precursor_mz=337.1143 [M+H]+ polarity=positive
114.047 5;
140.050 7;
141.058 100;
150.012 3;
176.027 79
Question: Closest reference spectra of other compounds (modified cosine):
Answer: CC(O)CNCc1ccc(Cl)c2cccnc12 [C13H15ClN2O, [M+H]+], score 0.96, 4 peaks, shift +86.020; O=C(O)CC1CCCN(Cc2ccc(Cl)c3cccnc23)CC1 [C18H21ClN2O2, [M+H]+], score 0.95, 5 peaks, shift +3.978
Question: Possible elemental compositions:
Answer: C14H24O5S2 (+1.5 ppm), C17H21ClN2OS (+2.1 ppm), C12H13FN8O3 (-7.3 ppm), C9H20Cl2F2N6O (+7.9 ppm); 83 CHNOPSFCl formulas within 10 ppm
Question: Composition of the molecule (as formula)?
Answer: C17H21ClN2OS
Question: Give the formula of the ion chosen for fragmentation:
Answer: C17H22ClN2OS+
Question: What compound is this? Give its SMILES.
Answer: Clc1ccc(CN(CCO)C2CCSCC2)c2ncccc12
Question: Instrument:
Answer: Bruker timsTOF Pro 2
Question: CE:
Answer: 60 eV
Question: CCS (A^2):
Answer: 174.9
